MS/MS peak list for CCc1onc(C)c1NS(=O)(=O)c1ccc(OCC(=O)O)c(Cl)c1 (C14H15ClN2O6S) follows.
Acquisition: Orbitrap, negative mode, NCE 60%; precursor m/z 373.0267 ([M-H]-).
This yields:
63.9621 (2, O2S-), 66.0107 (2), 81.0343 (2, C5H5O-), 108.0215 (5), 125.9877 (42, C6H3ClO-), 126.9955 (100, C6H4ClO-), 141.9827 (77), 149.0244 (5, C8H5O3-), 189.9500 (8, C6H3ClO3S-), 190.9578 (3, C6H4ClO3S-)
